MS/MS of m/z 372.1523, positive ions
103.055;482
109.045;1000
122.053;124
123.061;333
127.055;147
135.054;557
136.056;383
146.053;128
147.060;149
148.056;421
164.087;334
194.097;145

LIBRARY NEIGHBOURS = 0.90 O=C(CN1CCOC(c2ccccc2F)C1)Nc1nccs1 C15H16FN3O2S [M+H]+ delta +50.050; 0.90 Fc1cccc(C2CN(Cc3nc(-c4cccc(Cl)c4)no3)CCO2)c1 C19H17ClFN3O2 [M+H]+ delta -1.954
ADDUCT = [M+H]+
CANDIDATE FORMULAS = C15H22F5N3S (-1.2 ppm), C20H19F2N3O2 (+1.3 ppm), C20H22FN3OS (-4.7 ppm), C14H21F4N3O4 (-4.8 ppm), C16H15F2N9 (+8.6 ppm); 82 CHNOPSFCl formulas within 10 ppm
FORMULA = C20H19F2N3O2
DIAGNOSTIC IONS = 109.045 = fluorobenzyl
SMILES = Cc1ccc(-c2noc(CN3CCOC(c4ccc(F)cc4)C3)n2)cc1F
INSTRUMENT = Bruker timsTOF Pro 2
COLLISION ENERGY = 60 eV
CCS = 195.8
